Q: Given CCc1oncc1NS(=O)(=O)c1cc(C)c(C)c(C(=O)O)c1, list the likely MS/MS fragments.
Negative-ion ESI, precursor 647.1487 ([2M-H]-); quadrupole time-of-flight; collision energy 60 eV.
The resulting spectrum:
213.0224 : 1.00 C9H9O4S- / 175.0175 : 0.03 C5H7N2O3S- / 169.0326 : 0.86 C8H9O2S- / 149.0608 : 0.33 C9H9O2- / 148.0067 : 0.08 / 111.0552 : 0.02 C5H7N2O-
CCS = 247.8
